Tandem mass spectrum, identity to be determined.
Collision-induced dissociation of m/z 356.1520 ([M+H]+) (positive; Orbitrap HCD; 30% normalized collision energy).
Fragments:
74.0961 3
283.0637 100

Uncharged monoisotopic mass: 355.1451
Any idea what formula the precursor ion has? C20H23ClN3O+
Product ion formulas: 283.0637 C16H12ClN2O+; 74.0961 C4H12N+
m/z 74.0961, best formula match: C4H12N+
Which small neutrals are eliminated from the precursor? C4H11N (diethylamine) to 283.0637
Candidate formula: C20H22ClN3O
Count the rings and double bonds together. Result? 11
To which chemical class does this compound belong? Quinolines and derivatives / Aminoquinolines and derivatives
Detected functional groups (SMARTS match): phenol, tertiary amine, aniline nitrogen, benzene ring, pyridine, aryl chloride
Structure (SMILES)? CCN(CC)Cc1cc(Nc2ccnc3cc(Cl)ccc23)ccc1O
What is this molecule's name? amodiaquine
